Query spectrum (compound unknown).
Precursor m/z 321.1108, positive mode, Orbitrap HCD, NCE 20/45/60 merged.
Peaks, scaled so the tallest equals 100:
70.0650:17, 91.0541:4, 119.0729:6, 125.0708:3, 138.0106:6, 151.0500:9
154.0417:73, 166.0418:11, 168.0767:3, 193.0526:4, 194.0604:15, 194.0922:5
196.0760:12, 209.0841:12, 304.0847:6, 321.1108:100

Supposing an [M+H]+ ion, M works out to 321.1108 - 1.0073 = 320.1035 Da.
Mass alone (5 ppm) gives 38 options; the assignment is C15H17ClN4O2, error -1.5 ppm, RDBE 9.
My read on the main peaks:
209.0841 C11H14ClN2+, loss of C4H4N2O2
166.0418 C9H9ClN+, loss of C6H9N3O2
154.0417 C8H9ClN+, loss of C7H9N3O2
151.0500 C7H7N2O2+, loss of C8H11ClN2
138.0106 C7H5ClN+, loss of C8H13N3O2
119.0729 C8H9N+, loss of C7H9ClN3O2
70.0650 C4H8N+, loss of C11H10ClN3O2
Which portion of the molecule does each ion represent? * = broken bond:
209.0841 *CN1CCN(c2ccc(Cl)cc2)CC1
Everything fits O=c1cc(CN2CCN(c3ccc(Cl)cc3)CC2)[nH]c(=O)[nH]1, a C15H17ClN4O2 molecule.
